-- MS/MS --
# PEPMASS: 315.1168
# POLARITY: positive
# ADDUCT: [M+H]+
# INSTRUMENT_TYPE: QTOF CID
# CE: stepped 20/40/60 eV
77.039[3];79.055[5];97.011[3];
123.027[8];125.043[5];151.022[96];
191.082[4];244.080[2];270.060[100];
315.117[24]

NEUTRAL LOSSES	C2H7N (dimethylamine or ethylamine) to 270.060
FORMULA	C17H18N2O2S
SMILES	CCNC(=O)c1cccc(NC(=O)c2cc3c(s2)CCC3)c1
NAME	N-[3-(ethylcarbamoyl)phenyl]-4H,5H,6H-cyclopenta[b]thiophene-2-carboxamide
